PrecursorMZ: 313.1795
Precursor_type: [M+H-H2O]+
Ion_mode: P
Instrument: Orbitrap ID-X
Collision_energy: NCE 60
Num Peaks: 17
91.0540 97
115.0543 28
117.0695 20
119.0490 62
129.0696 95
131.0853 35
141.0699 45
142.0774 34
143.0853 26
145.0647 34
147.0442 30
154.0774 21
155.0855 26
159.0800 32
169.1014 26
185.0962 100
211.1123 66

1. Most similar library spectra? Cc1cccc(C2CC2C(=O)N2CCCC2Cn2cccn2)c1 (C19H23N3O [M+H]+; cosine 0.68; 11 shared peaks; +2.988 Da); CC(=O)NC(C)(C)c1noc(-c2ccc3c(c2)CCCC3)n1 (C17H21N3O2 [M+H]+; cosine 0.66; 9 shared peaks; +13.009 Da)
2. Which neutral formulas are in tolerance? C20H26O4 (-1.0 ppm), C13H23FN6O3 (+3.7 ppm), C13H23F5N4 (-4.5 ppm); 18 CHNOPSFCl formulas within 5 ppm
3. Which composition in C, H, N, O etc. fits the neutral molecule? C20H26O4
4. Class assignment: Diterpenoids
5. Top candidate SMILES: CC(C)(O)c1ccc2c(c1)C(=O)CC1C(C)(C(=O)O)CCCC21C
6. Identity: 15-Hydroxy-7-oxodehydroabietic acid
